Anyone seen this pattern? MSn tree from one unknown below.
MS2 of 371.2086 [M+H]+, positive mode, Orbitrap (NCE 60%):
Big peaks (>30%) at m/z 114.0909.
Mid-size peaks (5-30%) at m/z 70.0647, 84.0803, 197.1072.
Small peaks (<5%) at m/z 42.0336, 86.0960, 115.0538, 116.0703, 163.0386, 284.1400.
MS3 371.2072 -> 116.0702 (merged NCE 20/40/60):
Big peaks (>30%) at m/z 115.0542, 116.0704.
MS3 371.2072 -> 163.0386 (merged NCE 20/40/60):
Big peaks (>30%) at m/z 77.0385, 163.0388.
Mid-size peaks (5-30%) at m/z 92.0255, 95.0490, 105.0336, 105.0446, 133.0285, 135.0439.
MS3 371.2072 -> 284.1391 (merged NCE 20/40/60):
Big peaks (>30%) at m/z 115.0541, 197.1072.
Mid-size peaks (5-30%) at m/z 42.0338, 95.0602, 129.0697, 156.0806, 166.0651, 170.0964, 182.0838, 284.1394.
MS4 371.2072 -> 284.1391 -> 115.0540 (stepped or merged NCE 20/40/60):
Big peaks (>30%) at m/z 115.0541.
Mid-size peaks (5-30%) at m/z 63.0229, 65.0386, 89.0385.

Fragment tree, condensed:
C20H27N4O3+ -(C15H17N3O)-> C5H10NO2+
C20H27N4O3+ -(C4H9NO)-> C16H18N3O2+ -(C7H11N3O2)-> C9H7+
FORMULA: C20H26N4O3
SMILES: Cn1cc(C2CN(C(=O)OCCN3CCOCC3)Cc3ccccc32)cn1
